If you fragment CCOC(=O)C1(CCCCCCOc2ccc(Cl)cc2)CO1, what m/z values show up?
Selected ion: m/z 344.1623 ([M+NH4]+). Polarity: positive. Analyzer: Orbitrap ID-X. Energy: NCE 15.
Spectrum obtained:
over 30%: 107.085 [C8H11+] 125.096 [C8H13O+] 135.080 [C9H11O+] 153.091 [C9H13O2+] 167.026 [C9H8ClO+] 199.133 [C11H19O3+] 281.094 [C15H18ClO3+]
5 to 30%: 235.089 [C14H16ClO+] 263.084 [C15H16ClO2+]
